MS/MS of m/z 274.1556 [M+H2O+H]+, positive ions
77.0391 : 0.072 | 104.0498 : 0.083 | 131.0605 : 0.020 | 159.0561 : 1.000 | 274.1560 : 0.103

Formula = C15H17N3O
Fragments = 159.0561 C9H7N2O+; 104.0498 C7H6N+; 77.0391 C6H5+
Diagnostic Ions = 77.0391 = phenyl
Smiles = NC(=O)C1c2ccccc2CCN1Cc1cc[nH]c1
Instrument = Bruker timsTOF Pro 2
Collision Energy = 20/40/60 eV combined
Ccs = 163.7
